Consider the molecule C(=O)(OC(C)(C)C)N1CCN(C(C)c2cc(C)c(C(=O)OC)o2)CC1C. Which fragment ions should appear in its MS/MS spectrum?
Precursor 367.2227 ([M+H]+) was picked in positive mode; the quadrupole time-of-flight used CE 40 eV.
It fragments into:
m/z | 167.0710 | 107.0499 | 101.1081 | 139.0762 | 77.0389 | 79.0546
height | 100 | 27 | 9 | 5 | 5 | 4
CCS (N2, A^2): 196.7
